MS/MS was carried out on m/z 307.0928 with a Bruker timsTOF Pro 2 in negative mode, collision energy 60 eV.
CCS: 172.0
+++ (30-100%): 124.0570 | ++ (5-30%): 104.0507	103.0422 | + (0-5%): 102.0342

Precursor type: [M-H]-. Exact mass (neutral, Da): 308.0995. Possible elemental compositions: C15H17FN2O2S (+1.9 ppm), C7H13F5N6O2 (-6.3 ppm), C8H17F4N4O2P (-7.9 ppm), C7H16ClF3N6O2 (+8.2 ppm); 53 CHNOPSFCl formulas within 10 ppm. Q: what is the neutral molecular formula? C15H17FN2O2S. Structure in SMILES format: Cc1cc(CSC(C)C(=O)Nc2ccc(C)c(F)c2)on1.
